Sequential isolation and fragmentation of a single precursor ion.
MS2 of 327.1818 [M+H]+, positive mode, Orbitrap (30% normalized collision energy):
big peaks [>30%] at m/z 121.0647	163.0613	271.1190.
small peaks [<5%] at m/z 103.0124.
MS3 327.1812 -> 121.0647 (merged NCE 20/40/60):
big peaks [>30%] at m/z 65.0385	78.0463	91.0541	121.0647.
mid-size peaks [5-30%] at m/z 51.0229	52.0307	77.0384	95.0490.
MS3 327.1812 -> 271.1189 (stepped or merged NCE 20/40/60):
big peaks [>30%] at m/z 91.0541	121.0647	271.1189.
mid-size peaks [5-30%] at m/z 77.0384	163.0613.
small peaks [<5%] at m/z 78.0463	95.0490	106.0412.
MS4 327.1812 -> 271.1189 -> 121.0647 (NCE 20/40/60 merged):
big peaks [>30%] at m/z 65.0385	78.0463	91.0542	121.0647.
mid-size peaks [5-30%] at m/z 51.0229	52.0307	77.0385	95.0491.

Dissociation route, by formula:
C18H23N4O2+ -(C10H14N4O)-> C8H9O+
C18H23N4O2+ -(C4H8)-> C14H15N4O2+ -(C6H6N4O)-> C8H9O+
Question: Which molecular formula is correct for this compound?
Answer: C18H22N4O2
Question: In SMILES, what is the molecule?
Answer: COc1cccc(Cn2nc(C)c3cnn(C(C)(C)C)c3c2=O)c1
